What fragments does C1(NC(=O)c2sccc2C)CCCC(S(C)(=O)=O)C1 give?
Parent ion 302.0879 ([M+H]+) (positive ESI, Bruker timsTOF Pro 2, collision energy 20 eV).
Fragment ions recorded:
mz,intensity,formula
81.0703,3,C6H9+
99.0267,3,C5H7S+
125.0061,96,C6H5OS+
142.0326,16,C6H8NOS+
161.0636,4,C7H13O2S+
204.0707,2,C8H14NO3S+
222.0955,96,C12H16NOS+
302.0887,100,C13H20NO3S2+
CCS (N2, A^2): 165.3
